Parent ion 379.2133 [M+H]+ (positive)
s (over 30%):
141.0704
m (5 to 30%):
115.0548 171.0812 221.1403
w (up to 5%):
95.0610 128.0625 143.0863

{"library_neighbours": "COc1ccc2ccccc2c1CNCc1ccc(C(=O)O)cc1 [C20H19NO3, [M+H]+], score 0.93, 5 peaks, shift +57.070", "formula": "C22H26N4O2", "groups": "alcohol, methoxy, benzene ring, piperidine, pyrimidine", "smiles": "n1cnc(NCc2c(OC)ccc3ccccc23)cc1N1CCCC(CO)C1", "name": "[1-(6-{[(2-methoxynaphthalen-1-yl)methyl]amino}pyrimidin-4-yl)piperidin-3-yl]methanol", "instrument": "Bruker timsTOF Pro 2", "collision_energy": "60 eV", "ccs": "195.2"}
